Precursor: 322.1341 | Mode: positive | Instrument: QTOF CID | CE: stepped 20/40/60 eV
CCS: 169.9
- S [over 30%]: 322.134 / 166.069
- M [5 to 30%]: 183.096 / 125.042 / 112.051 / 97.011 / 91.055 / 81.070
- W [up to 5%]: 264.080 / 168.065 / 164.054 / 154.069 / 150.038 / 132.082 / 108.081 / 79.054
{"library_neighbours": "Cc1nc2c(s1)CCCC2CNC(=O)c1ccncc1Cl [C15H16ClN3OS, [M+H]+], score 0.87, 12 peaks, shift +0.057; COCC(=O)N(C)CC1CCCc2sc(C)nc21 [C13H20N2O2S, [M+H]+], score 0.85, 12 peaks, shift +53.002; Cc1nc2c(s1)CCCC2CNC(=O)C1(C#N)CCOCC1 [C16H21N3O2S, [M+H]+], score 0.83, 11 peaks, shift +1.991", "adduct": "[M+H]+", "formula": "C14H19N5O2S", "smiles": "Cc1nc2c(s1)CCCC2CNC(=O)Cn1ncn(C)c1=O"}
